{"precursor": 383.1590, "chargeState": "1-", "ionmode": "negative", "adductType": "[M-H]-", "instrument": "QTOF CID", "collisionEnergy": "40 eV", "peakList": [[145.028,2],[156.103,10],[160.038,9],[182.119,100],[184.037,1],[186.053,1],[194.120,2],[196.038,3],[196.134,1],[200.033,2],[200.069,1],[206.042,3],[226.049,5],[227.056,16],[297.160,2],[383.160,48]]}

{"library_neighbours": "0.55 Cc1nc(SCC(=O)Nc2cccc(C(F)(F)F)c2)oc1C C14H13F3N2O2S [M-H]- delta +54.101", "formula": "C19H23F3N2O3", "groups": "carboxylic acid; lactam; tertiary amine; benzene ring; piperidine; trifluoromethyl", "smiles": "O=C(O)CCC1CCCN(C2CCN(c3ccc(C(F)(F)F)cc3)C2=O)C1", "name": "3-(1-{2-oxo-1-[4-(trifluoromethyl)phenyl]pyrrolidin-3-yl}piperidin-3-yl)propanoic acid"}
